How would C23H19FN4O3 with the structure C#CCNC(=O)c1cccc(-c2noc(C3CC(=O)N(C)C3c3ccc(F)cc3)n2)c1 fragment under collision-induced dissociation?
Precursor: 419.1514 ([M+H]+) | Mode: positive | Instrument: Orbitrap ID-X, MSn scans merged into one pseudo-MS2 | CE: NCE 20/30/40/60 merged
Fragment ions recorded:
83.0291:229 133.0448:999 135.0603:606 138.0713:223 145.0395:199 161.0397:448 220.0769:187 382.1197:641
